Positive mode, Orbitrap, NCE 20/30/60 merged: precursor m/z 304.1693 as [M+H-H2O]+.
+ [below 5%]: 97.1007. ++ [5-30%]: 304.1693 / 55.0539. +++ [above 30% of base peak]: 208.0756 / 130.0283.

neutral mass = 321.1729
formula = C21H23NO2
fragments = 208.0756 C14H10NO+, 130.0283 C8H4NO+, 55.0539 C4H7+
smiles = c12ccccc1C(O)(c1ccccc1)N(C1CCC(C)CC1)C2=O
